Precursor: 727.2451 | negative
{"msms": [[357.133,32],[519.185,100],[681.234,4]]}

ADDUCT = [M+HCOO]-
NEUTRAL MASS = 682.2473
FORMULA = C32H42O16
FRAGMENTS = 519.185 C26H31O11-
CLASS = Lignans, neolignans and related compounds / Lignan glycosides
NP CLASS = Shikimates and Phenylpropanoids; Lignans
SMILES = COc1cc(C2OCC3C(c4ccc(OC5OC(CO)C(O)C(O)C5O)c(OC)c4)OCC23)ccc1OC1OC(CO)C(O)C(O)C1O
NAME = Pinoresinol diglucoside
REPORTED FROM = Eucommia ulmoides, Sedum sarmentosum, Eleutherococcus senticosus
INSTRUMENT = Orbitrap ID-X
COLLISION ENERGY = 15% (normalized)
